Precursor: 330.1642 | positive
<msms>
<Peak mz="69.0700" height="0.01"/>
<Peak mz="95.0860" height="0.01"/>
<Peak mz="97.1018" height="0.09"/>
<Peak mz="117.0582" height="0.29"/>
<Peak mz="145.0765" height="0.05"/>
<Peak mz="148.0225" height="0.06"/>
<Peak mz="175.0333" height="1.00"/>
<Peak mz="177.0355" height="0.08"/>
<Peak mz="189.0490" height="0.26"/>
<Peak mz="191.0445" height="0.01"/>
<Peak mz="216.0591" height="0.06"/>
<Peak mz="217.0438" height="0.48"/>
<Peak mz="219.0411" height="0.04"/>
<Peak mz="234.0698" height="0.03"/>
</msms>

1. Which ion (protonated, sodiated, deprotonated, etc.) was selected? [M+H]+
2. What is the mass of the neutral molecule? 329.1562
3. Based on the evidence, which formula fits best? C18H23N3OS
4. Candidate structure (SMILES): CC1CCCCC1NC(=O)CSc1nc(-c2ccccc2)c[nH]1
5. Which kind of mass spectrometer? Bruker timsTOF Pro 2
6. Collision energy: 40 eV
7. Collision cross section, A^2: 187.0
